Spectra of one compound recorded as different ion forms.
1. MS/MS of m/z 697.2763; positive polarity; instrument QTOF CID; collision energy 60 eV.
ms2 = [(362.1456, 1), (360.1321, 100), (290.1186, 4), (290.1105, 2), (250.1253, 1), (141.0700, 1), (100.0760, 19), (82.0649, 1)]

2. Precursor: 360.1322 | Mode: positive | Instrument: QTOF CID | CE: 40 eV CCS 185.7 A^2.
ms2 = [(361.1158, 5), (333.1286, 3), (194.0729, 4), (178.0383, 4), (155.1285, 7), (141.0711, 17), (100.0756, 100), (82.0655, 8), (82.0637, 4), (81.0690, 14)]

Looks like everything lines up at 337.1435 from 697.2763 as [2M+Na]+, 337.1430 from 360.1322 as [M+Na]+ neutral.
formula	C19H19N3O3
fragments	from the [2M+Na]+ precursor, 360.1321 C19H19N3NaO3+; 100.0760 C5H10NO+
smiles	O=C(Cc1ccc2ccccc2c1)NC1(c2ncon2)CCOCC1
